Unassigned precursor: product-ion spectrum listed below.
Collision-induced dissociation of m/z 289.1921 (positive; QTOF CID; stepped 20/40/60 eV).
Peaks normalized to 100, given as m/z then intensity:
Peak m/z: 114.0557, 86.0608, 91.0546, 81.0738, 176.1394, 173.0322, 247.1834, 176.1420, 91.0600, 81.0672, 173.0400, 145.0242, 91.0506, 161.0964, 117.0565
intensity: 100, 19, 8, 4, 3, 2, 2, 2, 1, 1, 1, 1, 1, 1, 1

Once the [M+H]+ adduct is accounted for, M = 289.1921 - 1.0073 = 288.1848 Da.
Accurate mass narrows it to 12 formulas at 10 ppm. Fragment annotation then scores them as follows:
C14H25FN2O3 -0.3 ppm, 85%
C17H24N2O2 +3.6 ppm, 91%
C14H28N2O2S -8.1 ppm, 82%
C12H22F2N6 -8.9 ppm, 9%
C10H21FN8O +9.0 ppm, 25%
Result: C17H24N2O2 explains the most MS/MS signal at +3.6 ppm, RDBE 7.
Breaking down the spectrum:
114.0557 C5H8NO2+, loss of C12H17N
91.0546 C7H7+, loss of C10H18N2O2; benzyl/tropylium
86.0608 C4H8NO+, loss of C13H17NO
Cleaved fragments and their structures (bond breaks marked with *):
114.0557 *C(=O)CN(C)C(C)=O
91.0546 *Cc1ccccc1
86.0608 *CN(C)C(C)=O
We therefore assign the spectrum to CC(=O)N(C)CC(=O)NCC1(Cc2ccccc2)CCC1, a compound of formula C17H24N2O2.
